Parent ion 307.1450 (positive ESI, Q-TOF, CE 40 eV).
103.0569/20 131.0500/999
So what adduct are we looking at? [M+H-H2O]+. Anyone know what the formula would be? C19H20N2O3. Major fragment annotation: 131.0500 C9H7O+. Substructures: alcohol, urea, benzene ring, furan. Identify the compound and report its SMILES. CN(Cc1cc2ccccc2o1)C(=O)NCc1ccccc1CO.
